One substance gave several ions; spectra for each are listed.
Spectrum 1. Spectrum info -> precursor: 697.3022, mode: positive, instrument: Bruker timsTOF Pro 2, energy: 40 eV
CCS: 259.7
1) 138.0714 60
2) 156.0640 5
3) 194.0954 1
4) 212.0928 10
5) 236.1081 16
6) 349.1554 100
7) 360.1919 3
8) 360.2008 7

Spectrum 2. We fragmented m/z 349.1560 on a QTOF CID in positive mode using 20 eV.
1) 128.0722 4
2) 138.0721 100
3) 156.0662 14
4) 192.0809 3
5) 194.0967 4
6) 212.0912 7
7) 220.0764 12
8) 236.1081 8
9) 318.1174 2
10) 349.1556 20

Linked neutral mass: 348.1475 from 697.3022 as [2M+H]+; 348.1487 from 349.1560 as [M+H]+
Determine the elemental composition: C18H21FN2O4. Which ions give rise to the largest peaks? from the [2M+H]+ precursor, 349.1554 C18H22FN2O4+, 236.1081 C13H15FNO2+, 156.0640 C7H10NO3+, 138.0714 C8H9FN+. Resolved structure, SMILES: CN1C(=O)CC(C(=O)N2CCC(C(=O)O)CC2)C1c1ccc(F)cc1. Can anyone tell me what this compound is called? 1-[2-(4-fluorophenyl)-1-methyl-5-oxopyrrolidine-3-carbonyl]piperidine-4-carboxylic acid.
